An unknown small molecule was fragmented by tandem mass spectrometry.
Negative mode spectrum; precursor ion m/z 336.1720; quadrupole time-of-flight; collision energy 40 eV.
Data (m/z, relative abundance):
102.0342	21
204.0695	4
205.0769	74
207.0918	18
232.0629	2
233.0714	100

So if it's [M-H]-, the molecule itself is 336.1720 + 1.0073 = 337.1793 Da.
Q: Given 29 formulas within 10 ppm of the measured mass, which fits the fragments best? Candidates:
C20H23N3O2 +0.7 ppm, 100%
C18H28NO3P -4.2 ppm, 91%
C13H20FN9O +5.3 ppm, 100%
C16H19N9 +8.7 ppm, 100%
Equal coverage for C20H23N3O2 and C16H19N9 in the MS/MS; the formula we report is C20H23N3O2 (+0.7 ppm, RDBE 11).
How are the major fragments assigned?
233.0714 C15H9N2O-, loss of C5H13NO
207.0918 C14H11N2-, loss of C6H11NO2
205.0769 C14H9N2-, loss of C6H13NO2
Suggested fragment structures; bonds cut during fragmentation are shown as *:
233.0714 *C(=O)Nc1c(-c2ccccc2)[nH]c2ccccc12
207.0918 *Nc1c(-c2ccccc2)[nH]c2ccccc12
205.0769 *Nc1c(-c2ccccc2)[nH]c2ccccc12
Conclusion: 3-ethyl-3-[(2R)-1-hydroxypropan-2-yl]-1-(2-phenyl-1H-indol-3-yl)urea, C20H23N3O2, CCN(C(=O)Nc1c(-c2ccccc2)[nH]c2ccccc12)C(C)CO.
